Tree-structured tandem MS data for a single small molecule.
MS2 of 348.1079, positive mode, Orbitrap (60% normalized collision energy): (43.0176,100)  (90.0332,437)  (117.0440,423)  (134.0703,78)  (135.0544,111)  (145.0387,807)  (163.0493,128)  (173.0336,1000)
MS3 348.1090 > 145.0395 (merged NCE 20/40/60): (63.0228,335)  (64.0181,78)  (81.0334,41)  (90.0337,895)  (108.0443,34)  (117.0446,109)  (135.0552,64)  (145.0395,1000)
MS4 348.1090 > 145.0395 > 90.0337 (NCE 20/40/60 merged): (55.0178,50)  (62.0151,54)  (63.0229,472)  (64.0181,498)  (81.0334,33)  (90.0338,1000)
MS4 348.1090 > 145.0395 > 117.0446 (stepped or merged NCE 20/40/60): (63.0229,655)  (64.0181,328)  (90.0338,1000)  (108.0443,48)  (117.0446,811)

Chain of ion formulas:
C18H14N5O3+ -(C10H9N3O2)-> C8H5N2O+ -(C2HNO)-> C6H4N+
C18H14N5O3+ -(C10H9N3O2)-> C8H5N2O+ -(CO)-> C7H5N2+
What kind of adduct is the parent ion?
[M+H]+
MolecularFormula:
C18H13N5O3
Compound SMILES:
Cc1nc(-c2cccc(NC(=O)c3ccc(-c4ncon4)cc3)c2)no1
